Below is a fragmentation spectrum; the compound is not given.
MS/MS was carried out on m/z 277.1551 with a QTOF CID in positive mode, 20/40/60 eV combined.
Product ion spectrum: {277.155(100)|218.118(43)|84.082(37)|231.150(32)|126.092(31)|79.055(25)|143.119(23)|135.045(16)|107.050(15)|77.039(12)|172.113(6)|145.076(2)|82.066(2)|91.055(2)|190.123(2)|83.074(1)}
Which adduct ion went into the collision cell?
[M+H]+
Neutral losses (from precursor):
CH2O2 (formic acid (or H2O + CO)) to 231.150
Based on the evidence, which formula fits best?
C15H20N2O3
Compound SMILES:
CC(=O)NC1CCCN(C(C(=O)O)c2ccccc2)C1
